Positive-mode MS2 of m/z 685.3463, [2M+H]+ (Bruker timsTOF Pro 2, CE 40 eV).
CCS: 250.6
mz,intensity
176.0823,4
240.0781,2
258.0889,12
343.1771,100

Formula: C18H22N4O3
Fragments: 343.1771 C18H23N4O3+, 258.0889 C13H12N3O3+, 176.0823 C9H10N3O+
Smiles: CC(C)CN1CC(C(=O)NCc2nc3ccccc3c(=O)[nH]2)CC1=O
Name: 1-(2-methylpropyl)-5-oxo-N-[(4-oxo-3,4-dihydroquinazolin-2-yl)methyl]pyrrolidine-3-carboxamide
